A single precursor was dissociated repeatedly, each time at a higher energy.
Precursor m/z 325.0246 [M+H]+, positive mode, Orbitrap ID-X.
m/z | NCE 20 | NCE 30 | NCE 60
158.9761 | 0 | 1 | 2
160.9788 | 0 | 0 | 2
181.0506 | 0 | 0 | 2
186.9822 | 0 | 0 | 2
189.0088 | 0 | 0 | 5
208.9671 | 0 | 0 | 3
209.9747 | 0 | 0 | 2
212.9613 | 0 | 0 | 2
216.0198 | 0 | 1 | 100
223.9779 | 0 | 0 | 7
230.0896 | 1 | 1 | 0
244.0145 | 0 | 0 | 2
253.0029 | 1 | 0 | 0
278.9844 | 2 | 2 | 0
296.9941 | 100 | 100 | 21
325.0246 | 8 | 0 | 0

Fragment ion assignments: 296.9941 C11H7Cl2N4O2+. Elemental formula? C13H10Cl2N4O2. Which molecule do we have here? ethyl 5-amino-4-cyano-1-(2,4-dichlorophenyl)-1H-pyrazole-3-carboxylate. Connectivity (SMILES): CCOC(=O)c1nn(-c2ccc(Cl)cc2Cl)c(N)c1C#N.
